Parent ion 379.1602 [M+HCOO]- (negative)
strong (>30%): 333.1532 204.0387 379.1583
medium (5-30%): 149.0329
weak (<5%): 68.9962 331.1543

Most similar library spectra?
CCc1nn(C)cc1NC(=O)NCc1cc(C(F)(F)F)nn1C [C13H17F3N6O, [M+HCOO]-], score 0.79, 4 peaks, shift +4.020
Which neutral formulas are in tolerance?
C14H21F3N4O2 (+1.0 ppm), C16H25ClF2N2O (-1.0 ppm), C16H27FO4S (+1.8 ppm), C12H26N6OS2 (+3.1 ppm), C16H24F2O5 (+8.4 ppm); 38 CHNOPSFCl formulas within 10 ppm
Anyone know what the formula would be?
C14H21F3N4O2
MS2 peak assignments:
333.1532 C14H20F3N4O2-; 204.0387 C7H5F3N3O-; 149.0329 C5H4F3N2-
What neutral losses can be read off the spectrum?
CH2O2 (formic acid from the adduct) to 333.1532
Functional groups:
urea; pyrazole; trifluoromethyl
Structure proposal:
CCC(NC(=O)NCc1cn(C)nc1C(F)(F)F)C1CCCO1
Compound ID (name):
3-{[1-methyl-3-(trifluoromethyl)-1H-pyrazol-4-yl]methyl}-1-[1-(oxolan-2-yl)propyl]urea
MS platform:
Bruker timsTOF Pro 2
Energy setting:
20/40/60 eV combined
Collision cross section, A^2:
186.2
